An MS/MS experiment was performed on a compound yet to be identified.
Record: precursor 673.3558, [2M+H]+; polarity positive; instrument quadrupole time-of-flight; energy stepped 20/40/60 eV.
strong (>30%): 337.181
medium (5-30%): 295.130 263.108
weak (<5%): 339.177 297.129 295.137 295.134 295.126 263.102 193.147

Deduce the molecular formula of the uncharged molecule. C15H24N6OS. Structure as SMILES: COCCc1nsc(N2CCC(c3nncn3C(C)C)CC2)n1.
